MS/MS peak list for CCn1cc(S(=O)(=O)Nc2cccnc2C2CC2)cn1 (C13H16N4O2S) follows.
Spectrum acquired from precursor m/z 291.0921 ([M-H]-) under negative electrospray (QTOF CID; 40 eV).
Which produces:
159.023 | 30% <C5H7N2O2S->; 131.061 | 11% <C8H7N2->; 117.045 | 5% <C7H5N2->; 95.061 | 100% <C5H7N2->; 80.038 | 2% <C4H4N2->; 67.029 | 3% <C3H3N2->
Ion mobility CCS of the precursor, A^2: 179.6
